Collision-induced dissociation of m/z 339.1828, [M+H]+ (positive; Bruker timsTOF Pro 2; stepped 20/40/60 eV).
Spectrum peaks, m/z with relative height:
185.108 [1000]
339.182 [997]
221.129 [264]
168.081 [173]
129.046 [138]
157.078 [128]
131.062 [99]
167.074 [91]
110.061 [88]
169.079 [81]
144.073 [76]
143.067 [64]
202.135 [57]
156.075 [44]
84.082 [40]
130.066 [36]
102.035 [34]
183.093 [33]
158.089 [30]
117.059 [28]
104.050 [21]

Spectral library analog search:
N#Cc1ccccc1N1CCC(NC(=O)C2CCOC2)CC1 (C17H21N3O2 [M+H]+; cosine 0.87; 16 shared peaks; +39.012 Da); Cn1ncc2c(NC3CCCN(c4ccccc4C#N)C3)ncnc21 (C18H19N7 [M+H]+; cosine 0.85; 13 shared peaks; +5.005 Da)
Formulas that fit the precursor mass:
C19H22N4O2 (+3.7 ppm), C11H23F5N4O2 (+4.2 ppm), C16H32ClO3P (-6.6 ppm), C17H32Cl2O2 (-7.1 ppm), C24H22N2 (-8.2 ppm); 36 CHNOPSFCl formulas within 10 ppm
What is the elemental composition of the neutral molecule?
C19H22N4O2
What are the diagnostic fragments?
84.082 = tetrahydropyridinium (piperidine type)
Unsaturation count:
11
Deduced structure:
Cc1noc(C)c1CC(=O)NC1CCCN(c2ccccc2C#N)C1
